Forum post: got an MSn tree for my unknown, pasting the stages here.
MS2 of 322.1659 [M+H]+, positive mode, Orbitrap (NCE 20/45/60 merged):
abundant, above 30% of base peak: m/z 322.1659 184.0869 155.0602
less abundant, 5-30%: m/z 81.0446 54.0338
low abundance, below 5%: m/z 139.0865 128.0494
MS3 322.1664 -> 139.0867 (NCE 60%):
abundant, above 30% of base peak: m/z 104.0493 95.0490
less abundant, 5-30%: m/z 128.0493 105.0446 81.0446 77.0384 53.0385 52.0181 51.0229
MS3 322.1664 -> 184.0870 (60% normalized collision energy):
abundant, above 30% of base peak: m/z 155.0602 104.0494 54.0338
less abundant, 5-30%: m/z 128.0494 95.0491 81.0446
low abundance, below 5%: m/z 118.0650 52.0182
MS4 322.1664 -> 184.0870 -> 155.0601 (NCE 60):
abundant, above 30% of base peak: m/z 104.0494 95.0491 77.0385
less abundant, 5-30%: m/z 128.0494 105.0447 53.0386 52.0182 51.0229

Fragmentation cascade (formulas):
C18H20N5O+ -(C11H9N3)-> C7H11N2O+
C18H20N5O+ -(C7H10N2O)-> C11H10N3+ -(CH3N)-> C10H7N2+
{"formula": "C18H19N5O", "smiles": "COC1(c2ccnn2C)CN(c2ccnc(-c3ccccc3)n2)C1"}
